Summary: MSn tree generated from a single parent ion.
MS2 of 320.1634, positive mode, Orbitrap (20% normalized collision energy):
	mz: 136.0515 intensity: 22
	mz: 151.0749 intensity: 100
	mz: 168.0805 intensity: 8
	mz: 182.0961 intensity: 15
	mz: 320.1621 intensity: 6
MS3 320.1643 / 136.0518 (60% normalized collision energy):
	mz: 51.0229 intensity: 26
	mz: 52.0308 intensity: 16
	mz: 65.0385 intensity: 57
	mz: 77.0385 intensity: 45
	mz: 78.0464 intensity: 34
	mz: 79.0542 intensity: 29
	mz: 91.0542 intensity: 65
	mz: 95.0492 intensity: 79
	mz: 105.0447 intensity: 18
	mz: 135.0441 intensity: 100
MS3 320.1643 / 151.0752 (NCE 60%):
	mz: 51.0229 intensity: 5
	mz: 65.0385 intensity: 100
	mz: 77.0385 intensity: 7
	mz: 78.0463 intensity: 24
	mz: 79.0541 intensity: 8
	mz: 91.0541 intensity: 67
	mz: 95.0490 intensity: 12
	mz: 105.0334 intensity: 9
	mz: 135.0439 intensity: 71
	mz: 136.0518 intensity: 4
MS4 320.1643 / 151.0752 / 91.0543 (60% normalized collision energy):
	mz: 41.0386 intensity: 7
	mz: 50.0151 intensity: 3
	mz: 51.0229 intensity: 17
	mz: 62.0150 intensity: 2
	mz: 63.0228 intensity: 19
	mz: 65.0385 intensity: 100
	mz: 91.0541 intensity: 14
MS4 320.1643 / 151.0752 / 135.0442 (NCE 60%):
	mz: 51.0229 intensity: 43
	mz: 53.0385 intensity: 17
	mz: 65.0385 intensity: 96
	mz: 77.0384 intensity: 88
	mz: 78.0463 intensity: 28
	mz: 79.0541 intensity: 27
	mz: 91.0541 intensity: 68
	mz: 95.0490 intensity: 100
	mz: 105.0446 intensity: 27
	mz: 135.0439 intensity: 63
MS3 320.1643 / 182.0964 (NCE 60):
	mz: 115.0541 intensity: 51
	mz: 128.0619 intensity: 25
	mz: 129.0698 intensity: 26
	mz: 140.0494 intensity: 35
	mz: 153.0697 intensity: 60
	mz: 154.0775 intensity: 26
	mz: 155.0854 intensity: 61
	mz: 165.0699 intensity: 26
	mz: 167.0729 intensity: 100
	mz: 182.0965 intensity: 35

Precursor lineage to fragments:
C21H22NO2+, minus C13H14N gives C8H8O2+
C21H22NO2+, minus C12H11N gives C9H11O2+, minus C2H4O2 gives C7H7+
C21H22NO2+, minus C12H11N gives C9H11O2+, minus CH4 gives C8H7O2+
C21H22NO2+, minus C8H10O2 gives C13H12N+
Question: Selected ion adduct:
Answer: [M+H]+
Question: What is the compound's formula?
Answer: C21H21NO2
Question: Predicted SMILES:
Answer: COc1cccc(CNc2ccc3c4c(cccc24)CC3)c1OC
Question: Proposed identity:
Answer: N-(2,3-dimethoxybenzyl)-1,2-dihydroacenaphthylen-5-amine
